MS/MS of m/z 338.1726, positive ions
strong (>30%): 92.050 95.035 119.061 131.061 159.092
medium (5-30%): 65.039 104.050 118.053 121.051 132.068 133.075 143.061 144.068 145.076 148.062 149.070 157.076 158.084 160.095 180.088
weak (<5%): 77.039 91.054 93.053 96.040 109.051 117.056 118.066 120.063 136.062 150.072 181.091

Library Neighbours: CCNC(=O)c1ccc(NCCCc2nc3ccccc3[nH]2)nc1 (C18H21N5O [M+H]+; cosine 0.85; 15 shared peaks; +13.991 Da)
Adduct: [M+H]+
Neutral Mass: 337.1651
Formula: C17H19N7O
Fragments: 159.092 C10H11N2+; 148.062 C6H6N5+; 132.068 C8H8N2+; 131.061 C8H7N2+; 119.061 C7H7N2+
Smiles: CCC(Nc1cc(COC)nc2ncnn12)c1nc2ccccc2[nH]1
Instrument: Bruker timsTOF Pro 2
Collision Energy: 60 eV
Ccs: 185.4
